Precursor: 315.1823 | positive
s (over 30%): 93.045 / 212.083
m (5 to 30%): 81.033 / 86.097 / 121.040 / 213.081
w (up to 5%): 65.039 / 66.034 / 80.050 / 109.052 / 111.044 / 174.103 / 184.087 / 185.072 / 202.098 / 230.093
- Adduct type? [M+H]+
- Formula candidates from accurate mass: C8H24FN8O2P (+2.0 ppm), C17H22N4O2 (+2.4 ppm), C15H27N2O3P (-2.9 ppm), C10H27FN6S2 (+8.8 ppm); 28 CHNOPSFCl formulas within 10 ppm
- Give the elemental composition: C17H22N4O2
- Which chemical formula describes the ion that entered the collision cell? C17H23N4O2+
- Which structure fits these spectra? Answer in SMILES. Cc1cnc(C(=O)NCC(c2ccco2)N2CCCCC2)cn1
- Which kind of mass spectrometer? Bruker timsTOF Pro 2
- Which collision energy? 40 eV
- CCS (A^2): 175.1
